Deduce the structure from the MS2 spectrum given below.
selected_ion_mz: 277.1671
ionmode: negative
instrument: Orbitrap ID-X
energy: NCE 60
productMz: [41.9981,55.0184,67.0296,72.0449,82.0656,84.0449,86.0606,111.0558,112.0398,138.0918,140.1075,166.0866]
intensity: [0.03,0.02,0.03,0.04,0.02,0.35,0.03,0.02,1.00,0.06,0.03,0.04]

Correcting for [M-H]-, the parent compound comes out at 277.1671 + 1.0073 = 278.1744 Da.
5 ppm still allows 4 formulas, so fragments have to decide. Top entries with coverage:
C14H22N4O2 +0.4 ppm, 100%
C14H30OS2 +2.0 ppm, 1%
C9H23ClN8 +3.4 ppm, 69%
C11H23FN4O3 -3.7 ppm, 98%
Result: C14H22N4O2 (+0.4 ppm, RDBE 6). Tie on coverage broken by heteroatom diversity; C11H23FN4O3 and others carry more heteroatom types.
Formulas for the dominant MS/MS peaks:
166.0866 C9H12NO2-, loss of C5H9N3
140.1075 C8H14NO-, loss of C6H7N3O
138.0918 C8H12NO-, loss of C6H9N3O
112.0398 C5H6NO2-, loss of C9H15N3
86.0606 C4H8NO-, loss of C10H13N3O
84.0449 C4H6NO-, loss of C10H15N3O
72.0449 C3H6NO-, loss of C11H15N3O
41.9981 CNO-, loss of C13H21N3O; cyanate
What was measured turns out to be CN(Cc1ccn[nH]1)C(=O)CCC(=O)NC1CCCC1, i.e. C14H22N4O2.
